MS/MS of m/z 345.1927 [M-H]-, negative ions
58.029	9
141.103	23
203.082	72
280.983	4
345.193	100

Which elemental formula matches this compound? C18H26N4O3. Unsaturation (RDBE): 8. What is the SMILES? CC(=O)N1CCCN(C(=O)Nc2ccc(C(=O)NC(C)C)cc2)CC1. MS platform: Orbitrap ID-X. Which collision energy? NCE 20%.
